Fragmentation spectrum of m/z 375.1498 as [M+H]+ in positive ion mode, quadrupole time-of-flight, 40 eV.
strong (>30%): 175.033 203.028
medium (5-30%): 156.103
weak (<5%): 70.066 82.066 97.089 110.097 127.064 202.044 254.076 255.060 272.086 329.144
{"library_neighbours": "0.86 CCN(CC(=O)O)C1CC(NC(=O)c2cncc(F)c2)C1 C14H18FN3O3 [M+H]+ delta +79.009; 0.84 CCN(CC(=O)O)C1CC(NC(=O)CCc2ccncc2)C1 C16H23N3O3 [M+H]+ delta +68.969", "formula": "C18H22N4O3S", "fragments": "255.060 C14H11N2OS+; 254.076 C14H12N3S+; 203.028 C10H7N2OS+; 175.033 C9H7N2S+; 156.103 C8H14NO2+", "groups": "carboxylic acid; amide; tertiary amine; pyridine; thiazole", "smiles": "CCN(CC(=O)O)C1CC(NC(=O)Cc2csc(-c3cccnc3)n2)C1"}
